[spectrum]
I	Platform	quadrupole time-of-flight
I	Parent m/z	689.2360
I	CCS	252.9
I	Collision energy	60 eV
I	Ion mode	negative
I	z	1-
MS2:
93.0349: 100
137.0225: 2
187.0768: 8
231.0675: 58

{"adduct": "[2M-H]-", "formula": "C18H19NO6", "smiles": "c1(COc2ccccc2)cc(C(=O)N2CCOCC2C(=O)O)oc1C", "name": "4-[5-methyl-4-(phenoxymethyl)furan-2-carbonyl]morpholine-3-carboxylic acid"}
